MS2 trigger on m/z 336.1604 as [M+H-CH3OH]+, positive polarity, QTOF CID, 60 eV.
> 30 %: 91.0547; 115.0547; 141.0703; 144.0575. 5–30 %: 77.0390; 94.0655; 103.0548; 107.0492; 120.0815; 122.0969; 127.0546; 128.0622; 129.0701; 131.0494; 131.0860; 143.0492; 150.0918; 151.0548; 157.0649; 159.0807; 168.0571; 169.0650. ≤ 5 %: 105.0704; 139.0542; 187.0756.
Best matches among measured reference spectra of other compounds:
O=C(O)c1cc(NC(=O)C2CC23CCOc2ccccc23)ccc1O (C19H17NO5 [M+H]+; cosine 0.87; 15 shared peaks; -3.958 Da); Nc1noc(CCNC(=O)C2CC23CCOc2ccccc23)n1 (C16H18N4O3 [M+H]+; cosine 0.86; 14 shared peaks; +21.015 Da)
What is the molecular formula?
C22H25NO4
Anyone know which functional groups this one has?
amide; methoxy; benzene ring; pyrrolidine; furan
Translate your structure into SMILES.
COCc1ccc(C2CCCN2C(=O)C2CC23CCOc2ccccc23)o1
